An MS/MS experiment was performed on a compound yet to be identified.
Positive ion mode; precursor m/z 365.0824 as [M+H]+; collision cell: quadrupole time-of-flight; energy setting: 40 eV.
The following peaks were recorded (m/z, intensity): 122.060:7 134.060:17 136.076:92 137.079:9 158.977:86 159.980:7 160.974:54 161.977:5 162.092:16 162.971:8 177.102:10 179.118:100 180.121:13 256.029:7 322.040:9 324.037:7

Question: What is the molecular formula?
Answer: C18H18Cl2N2O2
Question: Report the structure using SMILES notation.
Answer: O=C(Cc1ccc(Cl)cc1Cl)N1CCN(c2ccc(O)cc2)CC1
Question: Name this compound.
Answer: 2-(2,4-dichlorophenyl)-1-[4-(4-hydroxyphenyl)piperazin-1-yl]ethan-1-one
